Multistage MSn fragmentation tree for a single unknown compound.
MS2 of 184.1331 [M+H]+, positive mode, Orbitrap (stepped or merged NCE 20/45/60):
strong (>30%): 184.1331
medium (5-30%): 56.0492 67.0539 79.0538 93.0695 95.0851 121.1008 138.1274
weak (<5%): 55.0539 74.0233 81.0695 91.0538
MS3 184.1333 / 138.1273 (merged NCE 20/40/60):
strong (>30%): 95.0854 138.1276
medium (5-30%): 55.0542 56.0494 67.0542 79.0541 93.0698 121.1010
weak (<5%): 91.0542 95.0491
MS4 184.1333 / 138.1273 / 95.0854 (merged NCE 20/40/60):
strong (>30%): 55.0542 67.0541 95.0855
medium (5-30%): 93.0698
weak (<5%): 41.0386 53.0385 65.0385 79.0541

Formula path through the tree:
C10H18NO2+, minus CH2O2 gives C9H16N+, minus C2H5N gives C7H11+
Chemical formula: C10H17NO2. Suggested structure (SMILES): O=C(O)C1CCC2CCCCC2N1.
